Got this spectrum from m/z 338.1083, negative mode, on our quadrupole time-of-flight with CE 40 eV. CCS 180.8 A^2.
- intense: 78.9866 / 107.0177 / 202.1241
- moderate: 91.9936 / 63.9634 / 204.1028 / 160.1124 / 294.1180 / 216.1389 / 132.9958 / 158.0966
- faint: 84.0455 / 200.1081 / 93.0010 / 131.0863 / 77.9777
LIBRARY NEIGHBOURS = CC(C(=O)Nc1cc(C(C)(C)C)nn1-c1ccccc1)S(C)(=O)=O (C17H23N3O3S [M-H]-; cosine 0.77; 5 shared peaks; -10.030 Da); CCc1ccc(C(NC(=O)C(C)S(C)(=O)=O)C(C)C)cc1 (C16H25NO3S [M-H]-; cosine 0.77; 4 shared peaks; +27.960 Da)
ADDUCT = [M-H]-
FORMULA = C16H21NO5S
FRAGMENTS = 294.1180 C15H20NO3S-, 204.1028 C12H14NO2-, 202.1241 C13H16NO-, 160.1124 C11H14N-, 107.0177 C3H7O2S-, 91.9936 C2H4O2S-, 78.9866 CH3O2S-, 63.9634 O2S-
NEUTRAL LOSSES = CO2 (carbon dioxide) to 294.1180
SMILES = CC(C(=O)N1CCC(c2ccccc2C(=O)O)CC1)S(C)(=O)=O
NAME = 2-[1-(2-methanesulfonylpropanoyl)piperidin-4-yl]benzoic acid
